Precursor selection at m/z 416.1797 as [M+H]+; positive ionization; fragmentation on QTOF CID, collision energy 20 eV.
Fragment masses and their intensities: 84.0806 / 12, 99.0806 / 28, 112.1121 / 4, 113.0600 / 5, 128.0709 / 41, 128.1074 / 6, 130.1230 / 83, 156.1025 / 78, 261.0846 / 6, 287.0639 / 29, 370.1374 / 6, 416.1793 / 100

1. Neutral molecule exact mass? 415.1719
2. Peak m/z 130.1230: C7H16NO+
3. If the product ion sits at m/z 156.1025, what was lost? C11H11F3N2O2
4. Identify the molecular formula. C19H24F3N3O4
5. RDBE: 8
6. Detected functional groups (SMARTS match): lactam, urea, benzene ring, trifluoromethyl
7. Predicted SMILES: c1ccc(OC(F)(F)F)cc1N1CCC(NC(=O)N(C)C2CC(OCC)C2)C1=O
8. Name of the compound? 3-(3-ethoxycyclobutyl)-3-methyl-1-{2-oxo-1-[3-(trifluoromethoxy)phenyl]pyrrolidin-3-yl}urea
